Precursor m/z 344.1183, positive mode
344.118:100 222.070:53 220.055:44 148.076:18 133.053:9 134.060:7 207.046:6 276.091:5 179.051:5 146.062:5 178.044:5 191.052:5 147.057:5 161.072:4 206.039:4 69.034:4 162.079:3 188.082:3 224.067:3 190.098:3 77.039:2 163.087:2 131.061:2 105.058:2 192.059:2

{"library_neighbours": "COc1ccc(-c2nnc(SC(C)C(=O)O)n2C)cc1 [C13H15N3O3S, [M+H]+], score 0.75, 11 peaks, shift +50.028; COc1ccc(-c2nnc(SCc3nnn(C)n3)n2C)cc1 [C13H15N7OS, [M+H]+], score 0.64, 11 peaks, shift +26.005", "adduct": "[M+H]+", "formula": "C16H17N5O2S", "groups": "methoxy; thioether; benzene ring", "smiles": "COc1cccc(-c2nnc(SCc3noc(C4CC4)n3)n2C)c1", "instrument": "Bruker timsTOF Pro 2", "collision_energy": "stepped 20/40/60 eV", "ccs": "184.0"}
